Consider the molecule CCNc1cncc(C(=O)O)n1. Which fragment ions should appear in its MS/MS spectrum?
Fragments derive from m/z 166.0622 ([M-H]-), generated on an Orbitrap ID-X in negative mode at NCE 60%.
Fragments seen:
strong (>30%): 65.0144 92.0255
medium (5-30%): 40.0191 67.0301 94.0412
